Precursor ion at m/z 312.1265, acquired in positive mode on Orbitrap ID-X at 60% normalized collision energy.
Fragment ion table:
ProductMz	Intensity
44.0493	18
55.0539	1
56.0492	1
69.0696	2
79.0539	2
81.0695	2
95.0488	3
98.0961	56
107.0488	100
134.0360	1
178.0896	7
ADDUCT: [M+H]+
CANDIDATE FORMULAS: C15H21NO4S (+0.3 ppm), C18H18ClN3 (+1.0 ppm), C10H19ClF5N3 (+1.5 ppm), C8H18F5N5S (-3.5 ppm); 19 CHNOPSFCl formulas within 5 ppm
FORMULA: C15H21NO4S
DIAGNOSTIC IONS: 107.0488 = hydroxybenzyl
GROUPS: amide, sulfone, phenol, benzene ring
SMILES: CS(=O)(=O)C1CCCN(C(=O)Cc2ccc(O)cc2)CC1
